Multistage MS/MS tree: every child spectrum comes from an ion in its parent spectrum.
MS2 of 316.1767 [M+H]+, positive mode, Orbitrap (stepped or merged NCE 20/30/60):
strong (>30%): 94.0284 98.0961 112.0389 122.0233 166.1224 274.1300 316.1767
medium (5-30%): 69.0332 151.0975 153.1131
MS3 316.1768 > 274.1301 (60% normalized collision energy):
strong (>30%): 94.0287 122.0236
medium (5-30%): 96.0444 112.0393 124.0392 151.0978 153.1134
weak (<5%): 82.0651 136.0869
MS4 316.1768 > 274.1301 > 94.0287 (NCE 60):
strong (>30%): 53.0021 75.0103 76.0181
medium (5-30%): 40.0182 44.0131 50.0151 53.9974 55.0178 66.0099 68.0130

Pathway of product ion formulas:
C16H22N5O2+ -(C3H6)-> C13H16N5O2+ -(C8H12N4O)-> C5H4NO+
{"formula": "C16H21N5O2", "smiles": "CC(C)n1cnnc1C1CCN(C(=O)c2cncc(O)c2)CC1", "name": "5-{4-[4-(propan-2-yl)-4H-1,2,4-triazol-3-yl]piperidine-1-carbonyl}pyridin-3-ol"}
